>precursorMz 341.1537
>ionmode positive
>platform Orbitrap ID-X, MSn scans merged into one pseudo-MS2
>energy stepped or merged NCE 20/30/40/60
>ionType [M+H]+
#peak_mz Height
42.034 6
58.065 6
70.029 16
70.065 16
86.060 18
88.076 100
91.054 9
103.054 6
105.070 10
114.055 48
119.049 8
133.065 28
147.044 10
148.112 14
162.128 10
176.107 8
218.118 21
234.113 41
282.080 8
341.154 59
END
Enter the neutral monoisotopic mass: 340.1457
Which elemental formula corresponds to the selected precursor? C16H25N2O4S+
Product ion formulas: 218.118 C13H16NO2+; 148.112 C10H14N+; 133.065 C9H9O+; 114.055 C5H8NO2+; 88.076 C4H10NO+; 86.060 C4H8NO+; 70.065 C4H8N+; 70.029 C3H4NO+
m/z 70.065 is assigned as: C4H8N+
m/z 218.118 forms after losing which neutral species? C3H9NO2S
Notable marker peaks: 91.054 = benzyl/tropylium
Predicted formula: C16H24N2O4S
What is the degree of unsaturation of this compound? 6
Which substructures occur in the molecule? amide, sulfonamide, benzene ring, morpholine
Structure, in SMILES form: CCCNS(=O)(=O)c1ccc(CCC(=O)N2CCOCC2)cc1
